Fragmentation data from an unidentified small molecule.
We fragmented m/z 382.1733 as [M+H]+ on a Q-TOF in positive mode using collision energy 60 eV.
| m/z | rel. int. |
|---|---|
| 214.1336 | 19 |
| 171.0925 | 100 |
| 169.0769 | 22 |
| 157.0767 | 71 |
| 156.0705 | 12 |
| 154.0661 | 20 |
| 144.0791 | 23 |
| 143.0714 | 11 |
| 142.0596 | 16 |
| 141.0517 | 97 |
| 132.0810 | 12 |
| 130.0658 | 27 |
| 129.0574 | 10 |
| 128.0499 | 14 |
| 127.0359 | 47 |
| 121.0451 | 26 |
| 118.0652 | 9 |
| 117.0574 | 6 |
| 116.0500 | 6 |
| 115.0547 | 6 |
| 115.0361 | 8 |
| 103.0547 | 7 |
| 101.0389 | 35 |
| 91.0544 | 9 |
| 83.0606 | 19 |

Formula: C22H21F2N3O
Groups: amide; aniline nitrogen; benzene ring; pyridine; piperazine; aryl fluoride
Name: 3-(2,3-difluorophenyl)-1-[4-(isoquinolin-4-yl)piperazin-1-yl]propan-1-one
Smiles: O=C(CCc1cccc(F)c1F)N1CCN(c2cncc3ccccc23)CC1
